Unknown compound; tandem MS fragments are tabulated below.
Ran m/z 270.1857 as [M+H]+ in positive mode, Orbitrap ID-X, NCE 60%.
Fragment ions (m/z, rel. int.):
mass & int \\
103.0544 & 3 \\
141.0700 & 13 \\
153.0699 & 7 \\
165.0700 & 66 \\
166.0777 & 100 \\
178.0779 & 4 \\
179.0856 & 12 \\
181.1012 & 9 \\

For [M+H]+ the neutral molecule weighs 270.1857 - 1.0073 = 269.1784.
Searched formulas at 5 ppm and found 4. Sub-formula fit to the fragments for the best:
C10H25ClFN5 +0.6 ppm, 0%
C18H23NO +1.7 ppm, 62%
C15H24FNO2 -2.5 ppm, 0%
C8H21F2N7O +3.2 ppm, 8%
Final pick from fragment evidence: C18H23NO, at +1.7 ppm, RDBE 8.
Fragment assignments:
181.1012 C14H13+, loss of C4H11NO
179.0856 C14H11+, loss of C4H13NO
178.0779 C14H10+, loss of C4H14NO
166.0777 C13H10+, loss of C5H14NO
165.0700 C13H9+, loss of C5H15NO
153.0699 C12H9+, loss of C6H15NO
103.0544 C8H7+, loss of C10H17NO
Compound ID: Lopac-O-3752; molecular formula C18H23NO; SMILES Cc1ccccc1C(OCCN(C)C)c1ccccc1
Caveat: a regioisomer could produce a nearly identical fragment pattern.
